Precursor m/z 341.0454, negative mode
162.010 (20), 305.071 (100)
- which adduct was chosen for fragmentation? [M+Cl]-
- Formulas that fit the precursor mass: C8H12ClFN8O2 (+1.4 ppm), C13H17ClF2N2S (-3.0 ppm), C15H15ClN2O3 (-3.7 ppm), C9H18F3N2O2PS (-6.1 ppm), C10H21Cl2FN2OS (+7.9 ppm); 64 CHNOPSFCl formulas within 10 ppm
- Identify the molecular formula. C15H15ClN2O3
- Ion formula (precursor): C15H15Cl2N2O3-
- Annotate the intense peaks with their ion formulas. 305.071 C15H14ClN2O3-, 162.010 C9H5ClN-
- Which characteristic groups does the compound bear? carboxylic acid, amide, benzene ring, indole, aryl chloride
- Structure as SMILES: N(C(=O)Cc1c[nH]c2ccc(Cl)cc12)C1CC(C(=O)O)C1
- Best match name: (1r,3r)-3-[2-(5-chloro-1H-indol-3-yl)acetamido]cyclobutane-1-carboxylic acid
- Instrument: Bruker timsTOF Pro 2
- Collision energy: 20/40/60 eV combined
- CCS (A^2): 173.4
